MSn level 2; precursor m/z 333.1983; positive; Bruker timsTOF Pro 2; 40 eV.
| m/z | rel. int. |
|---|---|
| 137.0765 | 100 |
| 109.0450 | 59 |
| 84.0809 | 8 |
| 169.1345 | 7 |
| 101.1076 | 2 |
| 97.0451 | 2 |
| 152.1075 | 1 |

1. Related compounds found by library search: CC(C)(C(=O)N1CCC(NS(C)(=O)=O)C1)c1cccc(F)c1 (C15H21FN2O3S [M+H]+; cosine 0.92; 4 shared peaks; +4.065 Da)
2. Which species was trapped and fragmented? [M+H]+
3. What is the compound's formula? C19H25FN2O2
4. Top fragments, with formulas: 137.0765 C9H10F+; 109.0450 C7H6F+; 84.0809 C5H10N+
5. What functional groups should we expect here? amide, benzene ring, piperidine, aryl fluoride
6. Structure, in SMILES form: CC(C)(C(=O)N1CCC(NC(=O)C2CC2)CC1)c1cccc(F)c1
7. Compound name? N-{1-[2-(3-fluorophenyl)-2-methylpropanoyl]piperidin-4-yl}cyclopropanecarboxamide
